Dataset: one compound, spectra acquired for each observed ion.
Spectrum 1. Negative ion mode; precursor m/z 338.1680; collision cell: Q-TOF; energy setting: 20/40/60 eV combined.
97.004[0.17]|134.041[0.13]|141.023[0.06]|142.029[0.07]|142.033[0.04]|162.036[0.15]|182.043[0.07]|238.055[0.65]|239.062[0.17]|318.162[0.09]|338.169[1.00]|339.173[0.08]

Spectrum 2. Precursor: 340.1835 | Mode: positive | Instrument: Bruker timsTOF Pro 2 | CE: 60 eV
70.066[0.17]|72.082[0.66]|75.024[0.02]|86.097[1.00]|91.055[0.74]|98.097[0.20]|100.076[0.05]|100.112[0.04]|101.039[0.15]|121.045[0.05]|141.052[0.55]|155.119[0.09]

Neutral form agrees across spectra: 339.1753 from 338.1680 as [M-H]-, 339.1762 from 340.1835 as [M+H]+.
Question: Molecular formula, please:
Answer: C17H23F2N3O2
Question: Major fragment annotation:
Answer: from the [M+H]+ precursor, 141.052 C8H7F2+, 98.097 C6H12N+, 91.055 C7H7+, 86.097 C5H12N+, 72.082 C4H10N+
Question: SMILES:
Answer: N1(CCC)CCCN(C(=O)NCc2ccc(C(F)F)cc2)CC1=O
Question: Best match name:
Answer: N-{[4-(difluoromethyl)phenyl]methyl}-3-oxo-4-propyl-1,4-diazepane-1-carboxamide
